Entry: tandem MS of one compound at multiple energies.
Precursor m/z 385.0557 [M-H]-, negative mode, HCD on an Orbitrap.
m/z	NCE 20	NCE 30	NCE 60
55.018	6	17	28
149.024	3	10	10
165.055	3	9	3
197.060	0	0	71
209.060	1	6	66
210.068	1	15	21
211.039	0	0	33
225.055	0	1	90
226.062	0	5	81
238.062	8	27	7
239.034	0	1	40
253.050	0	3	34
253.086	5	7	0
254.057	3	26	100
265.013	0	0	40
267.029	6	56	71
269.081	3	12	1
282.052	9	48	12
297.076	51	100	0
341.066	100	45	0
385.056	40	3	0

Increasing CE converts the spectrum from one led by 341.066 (C18H13O7-) to one led by 254.057 (C15H10O4-).
- Proposed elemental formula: C19H14O9
- What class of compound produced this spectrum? Organic oxygen compounds > Organooxygen compounds
- Compound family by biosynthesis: Polyketides > Aromatic polyketides
- Which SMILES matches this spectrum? COc1cc(C)c2c(c1C=O)Oc1c(c(C)c(O)c3c1C(O)OC3=O)OC2=O
- Exam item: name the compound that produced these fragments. Stictic acid
- Detected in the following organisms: Lobaria pulmonaria, Stereocaulon alpinum, Ramalina siliquosa, among others
